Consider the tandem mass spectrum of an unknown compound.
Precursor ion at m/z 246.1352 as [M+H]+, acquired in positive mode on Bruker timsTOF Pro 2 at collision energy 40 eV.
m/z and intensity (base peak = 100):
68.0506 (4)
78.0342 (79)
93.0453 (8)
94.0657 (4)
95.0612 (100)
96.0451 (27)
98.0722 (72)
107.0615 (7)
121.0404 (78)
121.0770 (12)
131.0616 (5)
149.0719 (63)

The [M+H]+ assignment implies a neutral mass of 246.1352 - 1.0073 = 245.1279 Da.
Within 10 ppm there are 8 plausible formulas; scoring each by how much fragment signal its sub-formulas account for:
C12H15N5O +1.1 ppm, 100%
C9H16FN5O2 -3.6 ppm, 68%
C10H20N3O2P -5.7 ppm, 68%
Going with C12H15N5O here - most fragments fit it, +1.1 ppm off, RDBE 8.
Product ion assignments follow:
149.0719 C8H9N2O+, loss of C4H7N3
131.0616 C8H7N2+, loss of C4H9N3O
121.0770 C7H9N2+, loss of C5H7N3O
121.0404 C6H5N2O+, loss of C6H11N3
107.0615 C6H7N2+, loss of C6H9N3O
98.0722 C4H8N3+, loss of C8H8N2O
95.0612 C5H7N2+, loss of C7H9N3O
93.0453 C5H5N2+, loss of C7H11N3O
78.0342 C5H4N+, loss of C7H12N4O
Taken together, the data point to 3-(3,5-dimethyl-1H-1,2,4-triazol-1-yl)-N-(pyridin-3-yl)propanamide (C12H15N5O; Cc1nc(C)n(CCC(=O)Nc2cccnc2)n1).
